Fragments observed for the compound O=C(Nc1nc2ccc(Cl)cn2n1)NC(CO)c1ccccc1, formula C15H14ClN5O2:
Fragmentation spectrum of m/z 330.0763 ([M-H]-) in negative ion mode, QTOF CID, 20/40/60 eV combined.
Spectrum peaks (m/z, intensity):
104.0494 (121, C7H6N-), 132.0446 (215, C8H6NO-), 162.0552 (422), 167.0134 (999, C6H4ClN4-)
